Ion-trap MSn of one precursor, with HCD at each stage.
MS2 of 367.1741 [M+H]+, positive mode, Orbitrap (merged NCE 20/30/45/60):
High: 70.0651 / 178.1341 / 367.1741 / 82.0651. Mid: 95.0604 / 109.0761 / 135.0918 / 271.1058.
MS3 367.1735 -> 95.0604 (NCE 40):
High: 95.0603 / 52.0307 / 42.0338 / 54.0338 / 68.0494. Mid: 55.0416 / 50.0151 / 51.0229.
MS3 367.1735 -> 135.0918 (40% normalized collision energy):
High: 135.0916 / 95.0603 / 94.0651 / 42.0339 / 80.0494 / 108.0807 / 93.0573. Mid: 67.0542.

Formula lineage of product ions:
C18H22F3N4O+ -(C13H15F3N2O)-> C5H7N2+
C18H22F3N4O+ -(C10H11F3N2O)-> C8H11N2+
Formula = C18H21F3N4O
Smiles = Cn1nccc1C1CCCN(CC(=O)Nc2cccc(C(F)(F)F)c2)C1
